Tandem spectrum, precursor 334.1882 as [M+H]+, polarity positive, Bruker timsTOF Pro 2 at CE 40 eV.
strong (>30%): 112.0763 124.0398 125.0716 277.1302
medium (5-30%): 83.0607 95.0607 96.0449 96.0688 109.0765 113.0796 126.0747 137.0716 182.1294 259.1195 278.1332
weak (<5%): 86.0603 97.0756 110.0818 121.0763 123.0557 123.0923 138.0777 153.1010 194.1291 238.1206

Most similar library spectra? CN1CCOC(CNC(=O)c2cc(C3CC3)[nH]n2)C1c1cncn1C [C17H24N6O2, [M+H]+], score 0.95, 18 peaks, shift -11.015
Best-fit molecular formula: C16H23N5O3
Enter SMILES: CCc1ocnc1C(=O)NCC1OCCN(C)C1c1cncn1C
